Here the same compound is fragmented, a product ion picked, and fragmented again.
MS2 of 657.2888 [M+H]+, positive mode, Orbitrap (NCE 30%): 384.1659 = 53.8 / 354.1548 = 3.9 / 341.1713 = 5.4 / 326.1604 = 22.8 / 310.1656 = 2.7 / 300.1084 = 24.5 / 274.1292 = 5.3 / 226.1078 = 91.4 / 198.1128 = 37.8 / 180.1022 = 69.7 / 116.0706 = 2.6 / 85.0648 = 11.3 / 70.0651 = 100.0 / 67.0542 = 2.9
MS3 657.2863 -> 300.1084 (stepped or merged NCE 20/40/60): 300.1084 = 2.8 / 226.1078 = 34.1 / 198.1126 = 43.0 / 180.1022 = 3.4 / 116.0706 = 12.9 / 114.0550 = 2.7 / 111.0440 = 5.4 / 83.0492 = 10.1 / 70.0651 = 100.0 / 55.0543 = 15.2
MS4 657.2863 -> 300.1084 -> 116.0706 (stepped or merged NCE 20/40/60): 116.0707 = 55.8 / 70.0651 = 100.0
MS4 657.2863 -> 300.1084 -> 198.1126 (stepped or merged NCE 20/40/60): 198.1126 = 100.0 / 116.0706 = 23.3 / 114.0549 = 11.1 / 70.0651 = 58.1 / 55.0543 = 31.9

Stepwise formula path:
C30H45N2O14+ -(C17H27NO7)-> C13H18NO7+ -(C8H8O5)-> C5H10NO2+
C30H45N2O14+ -(C17H27NO7)-> C13H18NO7+ -(C3H2O4)-> C10H16NO3+
Formula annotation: C30H44N2O14. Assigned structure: O=C(OCOC(=O)C1CCCN1C(=O)CCCCC(=O)N1CCCC1C(=O)OCOC(=O)OC1CCOCC1)OC1CCOCC1. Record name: amyloid P-IN-1.
